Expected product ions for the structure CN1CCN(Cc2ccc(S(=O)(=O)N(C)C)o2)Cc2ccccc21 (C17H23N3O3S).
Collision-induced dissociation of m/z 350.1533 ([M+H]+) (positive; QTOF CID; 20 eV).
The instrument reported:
≤ 5 %: 321.128
5–30 %: 134.097,146.097,147.094,148.113,161.108,162.116,241.134
> 30 %: 124.076,350.154
Collision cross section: 175.8
